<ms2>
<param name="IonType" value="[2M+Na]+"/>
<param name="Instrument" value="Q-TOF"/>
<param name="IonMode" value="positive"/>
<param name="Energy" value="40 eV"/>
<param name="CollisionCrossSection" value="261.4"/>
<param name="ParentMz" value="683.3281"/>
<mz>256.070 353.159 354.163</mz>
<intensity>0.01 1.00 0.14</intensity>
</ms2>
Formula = C17H22N4O3
Fragments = 353.159 C17H22N4NaO3+
Smiles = COc1ccc(-n2nnc(C(=O)N(C)CC(O)C3CC3)c2C)cc1
Name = N-(2-cyclopropyl-2-hydroxyethyl)-1-(4-methoxyphenyl)-N,5-dimethyl-1H-1,2,3-triazole-4-carboxamide
